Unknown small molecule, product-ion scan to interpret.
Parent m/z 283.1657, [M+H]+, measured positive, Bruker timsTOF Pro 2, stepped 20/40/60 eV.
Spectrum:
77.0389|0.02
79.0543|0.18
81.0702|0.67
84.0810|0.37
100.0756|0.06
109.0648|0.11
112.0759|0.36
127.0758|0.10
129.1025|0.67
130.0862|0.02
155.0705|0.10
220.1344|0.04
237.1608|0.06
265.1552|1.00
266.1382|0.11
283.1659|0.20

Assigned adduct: [M+H]+. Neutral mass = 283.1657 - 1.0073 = 282.1584 Da.
There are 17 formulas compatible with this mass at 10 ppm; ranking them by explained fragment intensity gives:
C14H22N2O4 +1.7 ppm, 100%
C8H23N6O3P +5.3 ppm, 88%
C12H24F2N2OS +2.4 ppm, 86%
C12H19FN6O -7.1 ppm, 63%
C9H23ClN6O2 +4.7 ppm, 62%
On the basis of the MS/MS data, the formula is C14H22N2O4 (+1.7 ppm; 5 rings and double bonds).
With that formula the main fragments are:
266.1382 C14H20NO4+, loss of ammonia (H3N)
265.1552 C14H21N2O3+, loss of water (H2O)
129.1025 C6H13N2O+, loss of C8H10O3
127.0758 C7H11O2+, loss of C7H12N2O2
112.0759 C6H10NO+, loss of C8H13NO3
109.0648 C7H9O+, loss of C7H14N2O3
84.0810 C5H10N+, loss of C9H13NO4; tetrahydropyridinium (piperidine type)
81.0702 C6H9+, loss of C8H14N2O4
79.0543 C6H7+, loss of C8H16N2O4
Substructure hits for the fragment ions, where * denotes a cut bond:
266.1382 *C(=O)C1CCCN(C(=O)C2CCCC(C(=O)O)C2)C1
265.1552 *C(=O)C1CCCC(C(=O)N2CCCC(C(N)=O)C2)C1
129.1025 *N1CCCC(C(N)=O)C1
127.0758 *C1CCCC(C(=O)O)C1
Output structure NC(=O)C1CCCN(C(=O)C2CCCC(C(=O)O)C2)C1, formula C14H22N2O4.
